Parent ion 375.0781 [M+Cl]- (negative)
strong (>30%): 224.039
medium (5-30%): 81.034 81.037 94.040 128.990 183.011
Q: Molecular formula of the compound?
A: C15H18ClFN4O2
Q: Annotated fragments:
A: 224.039 C10H8ClFN3-; 94.040 C4H4N3-; 81.034 C5H5O-
Q: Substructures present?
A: alcohol, urea, benzene ring, pyrazole, aryl fluoride, aryl chloride
Q: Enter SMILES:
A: CC(C)(O)CNC(=O)Nc1ccnn1Cc1ccc(Cl)c(F)c1
Q: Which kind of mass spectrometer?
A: Bruker timsTOF Pro 2
Q: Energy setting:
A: 40 eV
Q: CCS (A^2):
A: 184.8
